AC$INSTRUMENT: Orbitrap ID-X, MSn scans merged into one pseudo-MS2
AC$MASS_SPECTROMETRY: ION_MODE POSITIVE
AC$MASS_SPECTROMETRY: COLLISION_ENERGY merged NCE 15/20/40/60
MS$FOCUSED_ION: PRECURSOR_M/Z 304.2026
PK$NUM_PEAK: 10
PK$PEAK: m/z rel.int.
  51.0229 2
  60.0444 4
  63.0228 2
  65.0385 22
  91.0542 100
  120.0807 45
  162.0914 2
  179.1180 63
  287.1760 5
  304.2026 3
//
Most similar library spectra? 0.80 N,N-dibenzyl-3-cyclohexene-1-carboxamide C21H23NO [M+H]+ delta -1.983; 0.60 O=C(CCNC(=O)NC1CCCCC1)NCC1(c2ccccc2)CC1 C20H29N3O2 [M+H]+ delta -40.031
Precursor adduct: [M+H]+
Exact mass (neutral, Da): 303.1947
Elemental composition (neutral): C17H25N3O2
Parent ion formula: C17H26N3O2+
Best-matching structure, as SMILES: NC(=O)CCN(Cc1ccccc1)C(=O)NC1CCCCC1
